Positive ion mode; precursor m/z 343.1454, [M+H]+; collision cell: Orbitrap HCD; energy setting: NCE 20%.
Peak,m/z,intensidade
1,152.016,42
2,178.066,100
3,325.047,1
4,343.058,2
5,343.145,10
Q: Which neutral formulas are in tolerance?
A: C19H19FN2O3 (+0.4 ppm), C10H22N4O9 (-1.6 ppm), C14H20ClFN6O (+2.9 ppm); 35 CHNOPSFCl formulas within 5 ppm
Q: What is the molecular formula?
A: C19H19FN2O3
Q: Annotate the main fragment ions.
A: 178.066 C10H9FNO+
